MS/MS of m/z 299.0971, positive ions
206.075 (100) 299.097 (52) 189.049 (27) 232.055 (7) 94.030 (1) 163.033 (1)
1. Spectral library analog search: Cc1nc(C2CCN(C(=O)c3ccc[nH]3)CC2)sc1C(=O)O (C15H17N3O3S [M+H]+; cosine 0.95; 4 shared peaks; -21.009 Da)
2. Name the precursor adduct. [M+H]+
3. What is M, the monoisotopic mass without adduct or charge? 298.0888
4. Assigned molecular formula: C15H14N4OS
5. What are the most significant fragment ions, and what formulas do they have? 232.055 C11H10N3OS+; 206.075 C10H12N3S+; 189.049 C10H9N2S+
6. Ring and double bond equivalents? 11
7. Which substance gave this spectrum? N-{1-[4-(pyridin-3-yl)-1,3-thiazol-2-yl]ethyl}-1H-pyrrole-2-carboxamide
8. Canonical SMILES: n1c(-c2cccnc2)csc1C(C)NC(=O)c1ccc[nH]1
9. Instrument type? Bruker timsTOF Pro 2
10. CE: 20 eV
11. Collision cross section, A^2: 177.9
